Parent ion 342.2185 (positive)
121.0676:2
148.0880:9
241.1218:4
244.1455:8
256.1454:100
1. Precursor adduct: [M+H]+
2. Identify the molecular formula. C20H27N3O2
3. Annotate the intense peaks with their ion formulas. 256.1454 C15H18N3O+, 244.1455 C14H18N3O+, 148.0880 C8H10N3+
4. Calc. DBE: 9
5. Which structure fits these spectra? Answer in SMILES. C1CCC1(O)CCNc1nc(C)c(Cc2ccc(OC)cc2)c(C)n1
6. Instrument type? Bruker timsTOF Pro 2
7. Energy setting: 40 eV
8. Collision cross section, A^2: 188.9
